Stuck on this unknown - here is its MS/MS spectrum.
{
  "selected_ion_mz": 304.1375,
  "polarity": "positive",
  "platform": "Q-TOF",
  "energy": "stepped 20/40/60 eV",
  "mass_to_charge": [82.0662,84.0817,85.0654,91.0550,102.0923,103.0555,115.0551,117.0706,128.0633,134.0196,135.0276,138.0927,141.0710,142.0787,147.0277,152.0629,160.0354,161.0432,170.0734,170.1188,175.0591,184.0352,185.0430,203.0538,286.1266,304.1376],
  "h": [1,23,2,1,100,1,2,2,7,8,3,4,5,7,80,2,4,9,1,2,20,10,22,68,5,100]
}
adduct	[M+H]+
formula	C17H21NO2S
smiles	O=C(CCCc1csc2ccccc12)N1CCCC1CO
